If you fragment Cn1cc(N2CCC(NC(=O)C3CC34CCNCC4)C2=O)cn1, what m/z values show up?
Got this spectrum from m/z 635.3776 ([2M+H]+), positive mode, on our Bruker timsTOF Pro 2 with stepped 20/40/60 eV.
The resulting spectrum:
109.0660	2	C7H9O+
138.0918	5	C8H12NO+
181.1086	20	C8H13N4O+
318.1923	100	C16H24N5O2+
